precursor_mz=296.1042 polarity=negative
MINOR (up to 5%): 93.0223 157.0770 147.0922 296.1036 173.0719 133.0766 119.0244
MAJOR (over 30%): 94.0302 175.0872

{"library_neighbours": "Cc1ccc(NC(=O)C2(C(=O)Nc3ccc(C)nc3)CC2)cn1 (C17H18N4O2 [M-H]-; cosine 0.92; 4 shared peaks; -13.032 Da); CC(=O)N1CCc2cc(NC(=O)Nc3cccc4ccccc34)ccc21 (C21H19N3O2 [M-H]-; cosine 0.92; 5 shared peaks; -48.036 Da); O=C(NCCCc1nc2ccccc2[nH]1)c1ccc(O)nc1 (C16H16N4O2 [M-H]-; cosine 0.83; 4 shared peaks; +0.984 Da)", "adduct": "[M-H]-", "formula": "C16H15N3O3", "precursor_ion": "C16H14N3O3-", "fragments": "175.0872 C10H11N2O-, 157.0770 C10H9N2-, 147.0922 C9H11N2-, 94.0302 C5H4NO-, 93.0223 C5H3NO-", "rdbe": "11", "smiles": "O=C(Nc1cccc(N2CCCC2=O)c1)c1ccc(O)nc1", "instrument": "Bruker timsTOF Pro 2", "collision_energy": "40 eV", "ccs": "179.4"}
